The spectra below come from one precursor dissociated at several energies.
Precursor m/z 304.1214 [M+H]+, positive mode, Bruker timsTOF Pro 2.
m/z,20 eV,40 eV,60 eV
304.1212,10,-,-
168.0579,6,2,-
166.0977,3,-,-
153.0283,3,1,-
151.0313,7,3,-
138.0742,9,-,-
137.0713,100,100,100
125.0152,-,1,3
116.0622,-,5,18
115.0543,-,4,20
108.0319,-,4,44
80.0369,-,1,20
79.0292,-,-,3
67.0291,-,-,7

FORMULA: C16H18ClN3O
SMILES: CCCc1cc(C(=O)NC2CC2c2ccc(Cl)cc2)[nH]n1
